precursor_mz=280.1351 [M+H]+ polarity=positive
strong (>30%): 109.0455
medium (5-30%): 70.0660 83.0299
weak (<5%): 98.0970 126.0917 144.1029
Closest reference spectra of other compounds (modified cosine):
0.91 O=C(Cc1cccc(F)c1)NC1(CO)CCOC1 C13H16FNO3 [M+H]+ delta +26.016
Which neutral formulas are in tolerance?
C12H19F2NO4 (-1.4 ppm), C10H22ClN5S (-2.2 ppm), C15H18FNO3 (+2.7 ppm), C8H21N7S2 (-7.7 ppm), C8H15F2N7O2 (+8.2 ppm); 18 CHNOPSFCl formulas within 10 ppm
So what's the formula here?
C15H18FNO3
What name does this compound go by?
3-[N-cyclopropyl-2-(2-fluorophenyl)acetamido]-2-methylpropanoic acid
Output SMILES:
CC(CN(C(=O)Cc1ccccc1F)C1CC1)C(=O)O
Which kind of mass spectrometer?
Bruker timsTOF Pro 2
Which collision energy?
40 eV
CCS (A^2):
157.8
